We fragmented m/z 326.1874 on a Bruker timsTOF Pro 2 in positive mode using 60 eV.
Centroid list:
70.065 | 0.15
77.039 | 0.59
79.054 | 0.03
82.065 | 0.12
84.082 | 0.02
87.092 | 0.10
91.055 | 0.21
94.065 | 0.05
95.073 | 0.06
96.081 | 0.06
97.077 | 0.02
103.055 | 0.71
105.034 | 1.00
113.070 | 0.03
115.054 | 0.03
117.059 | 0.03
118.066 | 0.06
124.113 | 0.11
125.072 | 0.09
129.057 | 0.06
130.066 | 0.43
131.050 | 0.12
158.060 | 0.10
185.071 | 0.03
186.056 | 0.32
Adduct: [M+H]+
Neutral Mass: 325.1790
Precursor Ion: C19H24N3O2+
Formula: C19H23N3O2
Groups: amide, tertiary amine, benzene ring, pyrrolidine
Smiles: o1nc(CC(=O)NC2CCN(CC3CC3)C2)cc1-c1ccccc1
